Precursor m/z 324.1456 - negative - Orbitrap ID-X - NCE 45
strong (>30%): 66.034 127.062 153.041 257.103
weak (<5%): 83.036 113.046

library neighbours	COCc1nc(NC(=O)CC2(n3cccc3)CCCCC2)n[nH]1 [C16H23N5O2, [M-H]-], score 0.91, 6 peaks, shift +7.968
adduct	[M-H]-
neutral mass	325.1539
formula	C17H19N5O2
precursor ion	C17H18N5O2-
groups	amide, methoxy, benzene ring
smiles	COCc1nc(NC(=O)CC(c2ccccc2)n2cccc2)n[nH]1
